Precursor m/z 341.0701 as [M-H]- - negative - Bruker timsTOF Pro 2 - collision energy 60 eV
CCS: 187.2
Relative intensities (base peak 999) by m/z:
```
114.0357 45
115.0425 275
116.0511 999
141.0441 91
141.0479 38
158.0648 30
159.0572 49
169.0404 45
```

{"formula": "C18H15ClN2O3", "smiles": "O=C(O)CC(NC(=O)c1cccc2[nH]ccc12)c1cccc(Cl)c1"}
